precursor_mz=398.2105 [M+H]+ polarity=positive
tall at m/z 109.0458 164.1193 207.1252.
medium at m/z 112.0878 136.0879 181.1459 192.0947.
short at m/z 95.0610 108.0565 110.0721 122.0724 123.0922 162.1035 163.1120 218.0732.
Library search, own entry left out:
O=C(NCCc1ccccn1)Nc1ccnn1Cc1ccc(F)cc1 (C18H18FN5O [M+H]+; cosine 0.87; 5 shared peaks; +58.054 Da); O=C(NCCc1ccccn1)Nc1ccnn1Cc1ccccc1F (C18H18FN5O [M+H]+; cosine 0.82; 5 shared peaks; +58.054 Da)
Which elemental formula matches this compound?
C20H24FN7O
Which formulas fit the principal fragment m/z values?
218.0732 C11H9FN3O+, 207.1252 C10H15N4O+, 192.0947 C10H11FN3+, 112.0878 C5H10N3+, 109.0458 C7H6F+
Substructures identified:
urea, benzene ring, piperidine, pyrazole, aryl fluoride
2D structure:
Cn1cc(N2CCCC(NC(=O)Nc3ccnn3Cc3ccc(F)cc3)C2)cn1
MS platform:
Bruker timsTOF Pro 2
CE:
40 eV
Collision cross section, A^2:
190.9
